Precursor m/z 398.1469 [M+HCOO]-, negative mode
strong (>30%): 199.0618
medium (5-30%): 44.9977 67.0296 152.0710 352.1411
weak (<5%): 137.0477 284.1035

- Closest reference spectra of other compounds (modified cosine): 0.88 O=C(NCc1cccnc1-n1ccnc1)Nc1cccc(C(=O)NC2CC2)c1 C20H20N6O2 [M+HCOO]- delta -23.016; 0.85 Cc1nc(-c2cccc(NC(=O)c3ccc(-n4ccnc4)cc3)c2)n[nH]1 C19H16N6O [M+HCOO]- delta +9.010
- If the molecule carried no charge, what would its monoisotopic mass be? 353.1488
- Possible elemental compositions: C18H19N5O3 (-0.3 ppm), C14H23F3N3O2P (+2.0 ppm), C13H22F3N5OS (-2.9 ppm); 26 CHNOPSFCl formulas within 5 ppm
- Best-fit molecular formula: C18H19N5O3
- Formula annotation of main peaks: 352.1411 C18H18N5O3-, 152.0710 C8H10NO2-, 67.0296 C3H3N2-
- What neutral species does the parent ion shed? CH2O2 (formic acid from the adduct) to 352.1411
- Proposed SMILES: COc1ccc(OC)c(NC(=O)NCc2cccnc2-n2ccnc2)c1
- Which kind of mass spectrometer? Orbitrap ID-X
- Collision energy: 20% (normalized)
